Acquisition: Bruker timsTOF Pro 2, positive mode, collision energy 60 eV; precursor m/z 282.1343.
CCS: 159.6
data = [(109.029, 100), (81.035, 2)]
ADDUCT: [M+H]+
NEUTRAL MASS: 281.1263
FORMULA: C14H19NO5
GROUPS: carboxylic acid; amide; furan
SMILES: C1CC(CNC(=O)c2ccoc2C)(CC(=O)O)CCO1
